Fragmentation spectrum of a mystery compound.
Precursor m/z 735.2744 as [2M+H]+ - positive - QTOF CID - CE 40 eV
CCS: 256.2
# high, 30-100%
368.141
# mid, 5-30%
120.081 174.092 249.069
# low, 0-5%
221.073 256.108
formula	C20H18FN3O3
smiles	Cc1ccc(N2CC(c3nc(COc4cccc(F)c4)no3)CC2=O)cc1
